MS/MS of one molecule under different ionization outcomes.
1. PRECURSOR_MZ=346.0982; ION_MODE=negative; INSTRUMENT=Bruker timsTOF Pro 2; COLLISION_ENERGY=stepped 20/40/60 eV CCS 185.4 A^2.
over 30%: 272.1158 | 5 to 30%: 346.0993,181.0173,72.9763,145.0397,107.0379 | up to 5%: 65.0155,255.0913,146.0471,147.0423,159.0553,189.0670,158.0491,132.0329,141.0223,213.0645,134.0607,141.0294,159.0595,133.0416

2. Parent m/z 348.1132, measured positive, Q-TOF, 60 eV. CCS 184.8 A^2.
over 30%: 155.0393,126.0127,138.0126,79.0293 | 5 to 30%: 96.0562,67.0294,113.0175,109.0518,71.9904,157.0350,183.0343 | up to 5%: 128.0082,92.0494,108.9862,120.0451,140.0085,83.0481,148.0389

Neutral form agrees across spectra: 347.1055 from 346.0982 as [M-H]-; 347.1059 from 348.1132 as [M+H]+.
{"formula": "C15H17N5O3S", "fragments": "from the [M+H]+ precursor, 155.0393 C5H7N4S+, 138.0126 C5H4N3S+, 126.0127 C4H4N3S+, 96.0562 C4H6N3+, 79.0293 C4H3N2+", "smiles": "Nc1cc(N)nc(SCC(=O)Nc2ccc3c(c2)OCCCO3)n1", "name": "2-[(4,6-diaminopyrimidin-2-yl)sulfanyl]-N-(3,4-dihydro-2H-1,5-benzodioxepin-7-yl)acetamide"}
